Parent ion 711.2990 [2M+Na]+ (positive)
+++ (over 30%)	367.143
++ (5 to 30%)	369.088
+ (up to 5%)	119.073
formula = C19H21FN2O3
precursor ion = C38H42F2N4NaO6+
groups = amide; benzene ring; aryl fluoride
smiles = c1(F)cccc(COc2ccc(NC(=O)CNC(=O)CC)c(C)c2)c1
name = N-[({4-[(3-fluorophenyl)methoxy]-2-methylphenyl}carbamoyl)methyl]propanamide
instrument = Bruker timsTOF Pro 2
collision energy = stepped 20/40/60 eV
ccs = 254.0
